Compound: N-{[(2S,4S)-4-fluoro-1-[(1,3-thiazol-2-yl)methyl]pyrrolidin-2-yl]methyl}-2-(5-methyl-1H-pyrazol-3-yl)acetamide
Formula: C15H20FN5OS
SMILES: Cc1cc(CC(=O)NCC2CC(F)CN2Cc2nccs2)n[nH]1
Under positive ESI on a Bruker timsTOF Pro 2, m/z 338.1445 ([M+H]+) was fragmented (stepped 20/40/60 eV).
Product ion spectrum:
94.066	18
95.061	32
102.072	18
123.056	28
131.098	19
199.071	30
253.147	33
338.145	100
